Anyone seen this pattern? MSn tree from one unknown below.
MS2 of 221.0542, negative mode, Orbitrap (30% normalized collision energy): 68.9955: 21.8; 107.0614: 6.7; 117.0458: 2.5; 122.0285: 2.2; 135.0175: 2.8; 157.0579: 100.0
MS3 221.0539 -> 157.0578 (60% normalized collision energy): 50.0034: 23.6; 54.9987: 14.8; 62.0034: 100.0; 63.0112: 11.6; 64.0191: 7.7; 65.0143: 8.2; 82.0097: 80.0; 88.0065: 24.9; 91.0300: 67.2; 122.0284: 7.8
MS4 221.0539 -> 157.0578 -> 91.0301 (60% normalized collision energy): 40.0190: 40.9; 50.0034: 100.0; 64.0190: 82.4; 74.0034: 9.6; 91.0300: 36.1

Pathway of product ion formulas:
C8H8F3N2O2- -(CHFO2)-> C7H7F2N2- -(C2H4F2)-> C5H3N2-
1. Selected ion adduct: [M-H]-
2. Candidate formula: C8H9F3N2O2
3. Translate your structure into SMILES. CCC(C(=O)O)n1ccc(C(F)(F)F)n1
4. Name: 2-[3-(trifluoromethyl)-1H-pyrazol-1-yl]butanoic acid
